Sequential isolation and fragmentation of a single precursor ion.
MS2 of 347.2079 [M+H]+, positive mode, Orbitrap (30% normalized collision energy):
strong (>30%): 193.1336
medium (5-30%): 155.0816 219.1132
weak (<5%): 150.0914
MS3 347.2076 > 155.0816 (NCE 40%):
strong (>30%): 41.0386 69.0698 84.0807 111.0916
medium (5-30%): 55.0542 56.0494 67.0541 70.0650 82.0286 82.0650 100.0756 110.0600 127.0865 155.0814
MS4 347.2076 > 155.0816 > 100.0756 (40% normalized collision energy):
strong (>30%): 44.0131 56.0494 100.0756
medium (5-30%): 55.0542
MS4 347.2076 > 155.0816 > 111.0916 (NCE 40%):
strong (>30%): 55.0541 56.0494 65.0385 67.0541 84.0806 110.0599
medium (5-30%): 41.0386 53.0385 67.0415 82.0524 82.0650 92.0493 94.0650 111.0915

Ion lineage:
C18H27N4O3+ -(C11H16N2O)-> C7H11N2O2+ -(C2HNO)-> C5H10NO+
C18H27N4O3+ -(C11H16N2O)-> C7H11N2O2+ -(CO2)-> C6H11N2+
FORMULA: C18H26N4O3
SMILES: COc1ccccc1N1CCN(C(=O)NC2CCCCNC2=O)CC1
